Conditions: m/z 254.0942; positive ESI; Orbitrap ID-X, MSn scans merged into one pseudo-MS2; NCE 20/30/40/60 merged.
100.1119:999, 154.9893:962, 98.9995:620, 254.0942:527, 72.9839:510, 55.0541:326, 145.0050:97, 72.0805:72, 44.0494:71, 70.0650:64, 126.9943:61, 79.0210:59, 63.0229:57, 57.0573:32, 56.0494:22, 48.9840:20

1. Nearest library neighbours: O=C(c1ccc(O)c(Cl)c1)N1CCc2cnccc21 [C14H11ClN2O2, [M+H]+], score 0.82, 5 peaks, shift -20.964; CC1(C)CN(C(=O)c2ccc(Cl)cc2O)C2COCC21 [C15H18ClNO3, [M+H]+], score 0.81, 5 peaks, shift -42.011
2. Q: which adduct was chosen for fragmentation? [M+H-H2O]+
3. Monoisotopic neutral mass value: 271.0975
4. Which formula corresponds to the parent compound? C13H18ClNO3
5. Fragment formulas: 154.9893 C7H4ClO2+, 100.1119 C6H14N+, 98.9995 C5H4Cl+
6. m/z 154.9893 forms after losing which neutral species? C6H13N
7. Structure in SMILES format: CCN(CC(C)(C)O)C(=O)c1cc(Cl)ccc1O
